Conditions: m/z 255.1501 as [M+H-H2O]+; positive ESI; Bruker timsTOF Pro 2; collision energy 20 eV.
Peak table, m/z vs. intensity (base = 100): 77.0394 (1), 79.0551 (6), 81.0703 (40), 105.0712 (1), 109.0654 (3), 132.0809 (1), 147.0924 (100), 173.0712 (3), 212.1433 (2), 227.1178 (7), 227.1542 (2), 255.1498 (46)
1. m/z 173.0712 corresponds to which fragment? C10H9N2O+
2. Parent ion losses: C2H4 (ethylene) to 227.1178
3. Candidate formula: C16H20N2O2
4. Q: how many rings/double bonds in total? 8
5. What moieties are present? alcohol; benzene ring
6. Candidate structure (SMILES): CCc1ccc(-c2noc(CC3(O)CCCC3)n2)cc1
